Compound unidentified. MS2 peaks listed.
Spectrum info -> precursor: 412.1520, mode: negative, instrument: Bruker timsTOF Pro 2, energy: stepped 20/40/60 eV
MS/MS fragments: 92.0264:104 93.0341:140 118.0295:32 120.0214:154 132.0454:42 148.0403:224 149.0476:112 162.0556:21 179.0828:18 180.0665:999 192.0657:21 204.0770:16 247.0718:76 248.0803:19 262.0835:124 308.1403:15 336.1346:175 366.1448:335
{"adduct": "[M+HCOO]-", "formula": "C20H21N3O4", "smiles": "Cc1ccccc1Cc1noc(COc2ccc(C(=O)NCCO)cc2)n1"}
